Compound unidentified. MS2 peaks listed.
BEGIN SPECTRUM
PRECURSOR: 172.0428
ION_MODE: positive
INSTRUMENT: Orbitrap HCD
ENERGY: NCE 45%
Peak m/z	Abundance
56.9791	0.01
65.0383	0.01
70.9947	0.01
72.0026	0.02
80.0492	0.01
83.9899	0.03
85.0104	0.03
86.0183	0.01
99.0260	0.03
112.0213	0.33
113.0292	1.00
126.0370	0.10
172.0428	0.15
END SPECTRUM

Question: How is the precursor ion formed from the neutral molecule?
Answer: [M+H]+
Question: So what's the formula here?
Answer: C7H9NO2S
Question: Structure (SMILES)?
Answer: s1cnc(C)c1CCC(=O)O
